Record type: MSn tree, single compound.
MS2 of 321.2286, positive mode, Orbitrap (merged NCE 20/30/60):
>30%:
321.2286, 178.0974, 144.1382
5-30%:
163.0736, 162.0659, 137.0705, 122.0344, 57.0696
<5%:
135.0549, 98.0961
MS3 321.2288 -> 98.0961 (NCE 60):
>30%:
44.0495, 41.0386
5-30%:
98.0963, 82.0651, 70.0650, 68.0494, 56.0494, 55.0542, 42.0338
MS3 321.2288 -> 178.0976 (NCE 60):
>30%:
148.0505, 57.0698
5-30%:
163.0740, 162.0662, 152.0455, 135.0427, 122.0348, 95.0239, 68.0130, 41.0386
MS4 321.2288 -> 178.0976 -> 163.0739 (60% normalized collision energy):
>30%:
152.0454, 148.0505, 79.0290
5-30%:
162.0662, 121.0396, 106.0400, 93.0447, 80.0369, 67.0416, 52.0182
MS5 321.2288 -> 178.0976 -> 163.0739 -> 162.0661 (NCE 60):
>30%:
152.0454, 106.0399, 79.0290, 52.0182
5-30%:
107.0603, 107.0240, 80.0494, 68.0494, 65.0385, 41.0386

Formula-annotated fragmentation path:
C17H29N4O2+ -(C11H17N3O2)-> C6H12N+
C17H29N4O2+ -(C8H17NO)-> C9H12N3O+ -(CH3)-> C8H9N3O+ -(H)-> C8H8N3O+
adduct	[M+H]+
formula	C17H28N4O2
smiles	CCOCC1CCCN(C(=O)Nc2cnc(C(C)(C)C)nc2)C1
